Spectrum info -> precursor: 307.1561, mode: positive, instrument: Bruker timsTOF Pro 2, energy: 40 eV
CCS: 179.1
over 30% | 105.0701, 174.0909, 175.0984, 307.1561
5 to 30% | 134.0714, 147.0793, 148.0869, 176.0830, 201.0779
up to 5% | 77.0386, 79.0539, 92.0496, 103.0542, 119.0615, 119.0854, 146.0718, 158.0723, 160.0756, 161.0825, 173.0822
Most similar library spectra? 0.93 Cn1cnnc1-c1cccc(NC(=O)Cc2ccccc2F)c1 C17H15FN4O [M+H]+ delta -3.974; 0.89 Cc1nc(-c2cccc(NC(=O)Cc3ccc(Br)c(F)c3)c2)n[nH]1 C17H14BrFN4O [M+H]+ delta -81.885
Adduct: [M+H]+
What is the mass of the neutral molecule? 306.1481
State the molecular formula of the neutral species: C18H18N4O
Connectivity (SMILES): Cc1ccccc1CC(=O)Nc1cccc(-c2nncn2C)c1
